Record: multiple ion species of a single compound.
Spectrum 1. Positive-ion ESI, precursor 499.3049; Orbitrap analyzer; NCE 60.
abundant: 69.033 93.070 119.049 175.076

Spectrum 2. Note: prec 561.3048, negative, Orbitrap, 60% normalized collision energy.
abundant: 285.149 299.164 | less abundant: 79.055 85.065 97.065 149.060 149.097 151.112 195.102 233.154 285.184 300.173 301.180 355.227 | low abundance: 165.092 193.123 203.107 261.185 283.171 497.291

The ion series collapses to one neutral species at 516.3082 from 499.3049 as [M+H-H2O]+, 516.3066 from 561.3048 as [M+HCOO]-.
FORMULA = C30H44O7
FRAGMENTS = from the [M+H-H2O]+ precursor, 119.049 C8H7O+; 93.070 C7H9+; 69.033 C4H5O+
CLASS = Prenol lipids / Triterpenoids
NP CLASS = Terpenoids; Triterpenoids; Lanostane, Tirucallane and Euphane triterpenoids
NAME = Ganoderic acid A
SMILES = CC(CC(=O)CC(C)C1CC(O)C2(C)C3=C(C(=O)CC12C)C1(C)CCC(=O)C(C)(C)C1CC3O)C(=O)O
